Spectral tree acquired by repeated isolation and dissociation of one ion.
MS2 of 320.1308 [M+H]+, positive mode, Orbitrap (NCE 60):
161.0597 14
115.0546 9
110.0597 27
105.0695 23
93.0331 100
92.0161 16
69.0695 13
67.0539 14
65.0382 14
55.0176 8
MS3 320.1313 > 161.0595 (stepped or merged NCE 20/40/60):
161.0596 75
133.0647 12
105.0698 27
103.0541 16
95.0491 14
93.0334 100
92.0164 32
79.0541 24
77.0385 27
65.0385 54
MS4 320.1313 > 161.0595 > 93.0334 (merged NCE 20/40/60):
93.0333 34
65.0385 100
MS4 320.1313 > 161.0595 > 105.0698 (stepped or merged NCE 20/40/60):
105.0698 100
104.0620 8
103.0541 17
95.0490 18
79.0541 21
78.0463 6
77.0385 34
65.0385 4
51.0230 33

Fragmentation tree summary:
C17H22NO3S+ -(C7H13NOS)-> C10H9O2+ -(C4H4O)-> C6H5O+
C17H22NO3S+ -(C7H13NOS)-> C10H9O2+ -(C2O2)-> C8H9+
FORMULA: C17H21NO3S
SMILES: O=C(CSC1CCCC1)NCC(c1ccco1)c1ccco1
